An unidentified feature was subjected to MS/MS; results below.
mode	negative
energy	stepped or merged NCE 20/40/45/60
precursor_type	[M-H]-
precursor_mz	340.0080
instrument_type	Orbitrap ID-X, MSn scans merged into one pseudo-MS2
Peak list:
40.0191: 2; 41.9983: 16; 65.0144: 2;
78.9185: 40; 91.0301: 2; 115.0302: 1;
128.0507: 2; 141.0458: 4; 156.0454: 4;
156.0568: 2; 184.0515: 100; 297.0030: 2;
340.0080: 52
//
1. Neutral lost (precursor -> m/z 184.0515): C6H5Br
2. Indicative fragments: 78.9185 = bromide, 41.9983 = cyanate
3. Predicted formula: C16H12BrN3O
4. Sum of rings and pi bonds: 12
5. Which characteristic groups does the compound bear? amide; benzene ring; pyrazole; aryl bromide
6. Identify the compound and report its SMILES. O=C(Nc1ccc(-c2ccn[nH]2)cc1)c1ccc(Br)cc1
